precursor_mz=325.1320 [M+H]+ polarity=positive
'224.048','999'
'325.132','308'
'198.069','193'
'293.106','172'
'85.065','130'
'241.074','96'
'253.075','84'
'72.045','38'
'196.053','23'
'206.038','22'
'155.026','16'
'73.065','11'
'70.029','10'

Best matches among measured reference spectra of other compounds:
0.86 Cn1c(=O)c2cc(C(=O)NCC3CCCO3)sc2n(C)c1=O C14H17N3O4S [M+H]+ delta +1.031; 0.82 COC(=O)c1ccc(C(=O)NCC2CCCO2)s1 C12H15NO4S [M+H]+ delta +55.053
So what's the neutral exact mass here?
324.1241
Possible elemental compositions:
C16H21ClN2O3 (+2.0 ppm), C12H14F2N8O (-3.5 ppm), C11H21FN4O4S (-6.3 ppm), C13H21FO8 (+8.3 ppm), C17H24O2S2 (+9.1 ppm); 49 CHNOPSFCl formulas within 10 ppm
What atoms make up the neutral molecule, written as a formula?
C16H21ClN2O3
Annotated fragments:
293.106 C15H18ClN2O2+; 253.075 C12H14ClN2O2+; 241.074 C11H14ClN2O2+; 224.048 C11H11ClNO2+; 198.069 C10H13ClNO+; 85.065 C5H9O+; 72.045 C3H6NO+
Best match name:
rac-2-(3-chlorophenyl)-N-[(1R,2S)-2-methoxy-2-methylcyclopropyl]morpholine-4-carboxamide
Best-matching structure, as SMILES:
COC1(C)CC1NC(=O)N1CCOC(c2cccc(Cl)c2)C1
MS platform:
Bruker timsTOF Pro 2
Collision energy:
20 eV
CCS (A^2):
178.8
